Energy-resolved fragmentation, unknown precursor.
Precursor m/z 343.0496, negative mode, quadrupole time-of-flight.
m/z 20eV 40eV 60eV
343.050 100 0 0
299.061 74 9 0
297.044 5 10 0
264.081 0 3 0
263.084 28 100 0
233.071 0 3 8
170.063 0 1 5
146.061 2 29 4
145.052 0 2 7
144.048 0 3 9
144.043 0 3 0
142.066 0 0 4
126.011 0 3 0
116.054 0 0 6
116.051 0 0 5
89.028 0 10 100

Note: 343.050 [C17H12ClN2O4-] is the top peak at low CE, replaced by 89.028 [C6H3N-] once the energy is high.
Which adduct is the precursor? [M-H]-
Which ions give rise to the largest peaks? 299.061 C16H12ClN2O2-, 263.084 C16H11N2O2-, 146.061 C9H8NO-, 89.028 C6H3N-
Assigned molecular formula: C17H13ClN2O4
Predicted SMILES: c1(NC(=O)c2ccc3c(c2)CCC(=O)N3)cc(Cl)cc(C(=O)O)c1
Name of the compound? 3-chloro-5-(2-oxo-1,2,3,4-tetrahydroquinoline-6-amido)benzoic acid
